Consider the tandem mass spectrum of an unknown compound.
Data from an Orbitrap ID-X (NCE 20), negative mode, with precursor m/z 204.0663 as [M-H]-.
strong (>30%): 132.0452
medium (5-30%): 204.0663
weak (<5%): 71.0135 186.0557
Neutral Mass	205.0739
Precursor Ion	C11H10NO3-
Fragments	132.0452 C8H6NO-
Formula	C11H11NO3
Rdbe	7
Class	Organoheterocyclic compounds / Isoindoles and derivatives
Groups	carboxylic acid, lactam, benzene ring
Smiles	O=C(O)CCN1Cc2ccccc2C1=O
